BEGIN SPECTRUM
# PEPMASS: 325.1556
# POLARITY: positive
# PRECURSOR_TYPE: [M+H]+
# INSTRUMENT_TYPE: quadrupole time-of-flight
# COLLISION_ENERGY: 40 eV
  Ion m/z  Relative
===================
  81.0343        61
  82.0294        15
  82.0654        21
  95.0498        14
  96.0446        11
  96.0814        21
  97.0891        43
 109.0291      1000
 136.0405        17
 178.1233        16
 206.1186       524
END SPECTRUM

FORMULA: C19H20N2O3
NAME: 3-{[2-(azepane-1-carbonyl)furan-3-yl]methoxy}benzonitrile
SMILES: N#Cc1cccc(OCc2ccoc2C(=O)N2CCCCCC2)c1
